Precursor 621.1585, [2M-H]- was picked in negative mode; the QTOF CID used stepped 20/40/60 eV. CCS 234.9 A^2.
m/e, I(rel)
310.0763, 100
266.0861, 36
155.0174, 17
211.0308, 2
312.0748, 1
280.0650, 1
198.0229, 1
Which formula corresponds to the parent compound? C14H17NO5S. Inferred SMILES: CC1(C(=O)O)CCN(C(=O)c2ccc(S(C)(=O)=O)cc2)C1.
